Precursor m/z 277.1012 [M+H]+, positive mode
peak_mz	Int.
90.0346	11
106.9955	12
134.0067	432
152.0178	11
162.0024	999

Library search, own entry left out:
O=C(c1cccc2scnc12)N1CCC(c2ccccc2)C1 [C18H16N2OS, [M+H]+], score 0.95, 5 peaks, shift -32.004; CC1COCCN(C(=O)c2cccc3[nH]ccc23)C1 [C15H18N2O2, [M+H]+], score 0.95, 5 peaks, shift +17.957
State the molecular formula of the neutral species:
C14H16N2O2S
For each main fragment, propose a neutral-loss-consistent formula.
162.0024 C8H4NOS+, 134.0067 C7H4NS+
Top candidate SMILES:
CC1CN(C(=O)c2ccc3ncsc3c2)CC1CO
Instrument:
Bruker timsTOF Pro 2
Energy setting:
40 eV
Collision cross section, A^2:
164.2
